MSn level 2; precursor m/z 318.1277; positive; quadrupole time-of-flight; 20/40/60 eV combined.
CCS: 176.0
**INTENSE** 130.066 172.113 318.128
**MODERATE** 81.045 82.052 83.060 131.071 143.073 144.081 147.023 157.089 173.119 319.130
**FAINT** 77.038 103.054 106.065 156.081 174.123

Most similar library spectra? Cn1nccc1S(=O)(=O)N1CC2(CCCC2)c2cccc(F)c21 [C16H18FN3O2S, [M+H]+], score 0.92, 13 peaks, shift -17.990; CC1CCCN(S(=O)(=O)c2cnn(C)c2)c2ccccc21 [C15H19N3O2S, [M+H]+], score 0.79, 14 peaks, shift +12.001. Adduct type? [M+H]+. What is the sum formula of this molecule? C16H19N3O2S. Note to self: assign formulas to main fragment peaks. 173.119 C12H15N+; 172.113 C12H14N+; 130.066 C9H8N+; 83.060 C4H7N2+; 82.052 C4H6N2+. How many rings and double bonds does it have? 9. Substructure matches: aniline nitrogen; sulfonamide; benzene ring; pyrazole. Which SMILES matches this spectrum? Cn1cc(S(=O)(=O)N2CC3(CCCC3)c3ccccc32)cn1.
